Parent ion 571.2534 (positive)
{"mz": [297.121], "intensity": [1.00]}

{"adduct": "[2M+Na]+", "formula": "C15H18N2O3", "rdbe": "8", "instrument": "Bruker timsTOF Pro 2", "collision_energy": "stepped 20/40/60 eV", "ccs": "232.6"}
